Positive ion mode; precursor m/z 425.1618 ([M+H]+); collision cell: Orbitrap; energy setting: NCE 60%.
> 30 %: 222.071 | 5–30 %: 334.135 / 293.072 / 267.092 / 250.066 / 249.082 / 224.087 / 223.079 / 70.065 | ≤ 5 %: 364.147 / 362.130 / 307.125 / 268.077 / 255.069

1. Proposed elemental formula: C22H21FN4O4
2. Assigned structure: c1cccc2c(C(=O)NC(CCCNC(N)=O)C(=O)O)cc(-c3ccc(F)cc3)nc12
3. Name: EiM08-22274
